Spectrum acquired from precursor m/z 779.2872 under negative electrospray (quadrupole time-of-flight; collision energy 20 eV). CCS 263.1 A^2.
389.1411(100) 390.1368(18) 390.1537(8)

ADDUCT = [2M-H]-
NEUTRAL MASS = 390.1474
FORMULA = C17H22N6O3S
PRECURSOR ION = C34H43N12O6S2-
